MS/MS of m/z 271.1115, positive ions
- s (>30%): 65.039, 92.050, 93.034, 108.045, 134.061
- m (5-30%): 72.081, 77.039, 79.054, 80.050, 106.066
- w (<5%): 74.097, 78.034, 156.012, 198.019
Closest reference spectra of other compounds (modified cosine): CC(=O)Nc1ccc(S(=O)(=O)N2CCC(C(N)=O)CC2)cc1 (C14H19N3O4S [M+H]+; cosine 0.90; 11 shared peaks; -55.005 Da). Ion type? [M+H]+. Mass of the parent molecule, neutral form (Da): 270.1038. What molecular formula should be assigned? C12H18N2O3S. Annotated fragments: 134.061 C8H8NO+, 106.066 C7H8N+, 92.050 C6H6N+. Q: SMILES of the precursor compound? CCN(CC)S(=O)(=O)c1ccc(NC(C)=O)cc1. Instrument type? Bruker timsTOF Pro 2. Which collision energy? 40 eV. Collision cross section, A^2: 159.2.
